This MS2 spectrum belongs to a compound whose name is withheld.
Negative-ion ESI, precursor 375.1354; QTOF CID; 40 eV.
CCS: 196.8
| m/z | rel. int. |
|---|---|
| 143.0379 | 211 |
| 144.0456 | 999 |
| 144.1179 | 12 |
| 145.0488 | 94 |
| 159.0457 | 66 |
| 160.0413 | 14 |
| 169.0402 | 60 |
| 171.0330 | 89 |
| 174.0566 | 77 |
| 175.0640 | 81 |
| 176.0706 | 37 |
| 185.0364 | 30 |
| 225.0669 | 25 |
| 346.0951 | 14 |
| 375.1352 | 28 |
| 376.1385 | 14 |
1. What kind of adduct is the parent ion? [M-H]-
2. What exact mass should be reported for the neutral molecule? 376.1423
3. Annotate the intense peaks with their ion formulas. 171.0330 C10H5NO2-; 144.0456 C9H6NO-; 143.0379 C9H5NO-
4. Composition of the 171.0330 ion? C10H5NO2-
5. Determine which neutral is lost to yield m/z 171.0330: C12H14NO2
6. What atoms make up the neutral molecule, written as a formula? C22H20N2O4
7. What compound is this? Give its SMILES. CCOc1cccc2cc(C(C)NC(=O)c3c[nH]c(=O)c4ccccc34)oc12
